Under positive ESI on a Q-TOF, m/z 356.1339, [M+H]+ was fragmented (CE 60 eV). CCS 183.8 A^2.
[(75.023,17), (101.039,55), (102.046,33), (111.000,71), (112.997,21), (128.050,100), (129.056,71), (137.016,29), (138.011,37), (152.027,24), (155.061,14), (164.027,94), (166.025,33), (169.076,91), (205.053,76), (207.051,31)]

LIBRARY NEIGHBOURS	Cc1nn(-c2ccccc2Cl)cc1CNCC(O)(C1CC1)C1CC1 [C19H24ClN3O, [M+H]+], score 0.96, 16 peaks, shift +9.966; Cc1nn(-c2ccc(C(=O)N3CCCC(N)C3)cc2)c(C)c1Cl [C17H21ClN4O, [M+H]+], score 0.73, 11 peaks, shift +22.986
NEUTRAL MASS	355.1263
CANDIDATE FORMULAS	C17H20ClF2N3O (+0.9 ppm), C9H19ClFN9O3 (-4.8 ppm), C8H21F3N5O5P (+9.5 ppm), C13H25NO8S (-9.8 ppm); 75 CHNOPSFCl formulas within 10 ppm
FORMULA	C17H20ClF2N3O
GROUPS	alcohol, tertiary amine, benzene ring, piperidine, pyrazole, aryl chloride
SMILES	Cc1nn(-c2ccccc2Cl)cc1CN1CCC(O)(C(F)F)CC1
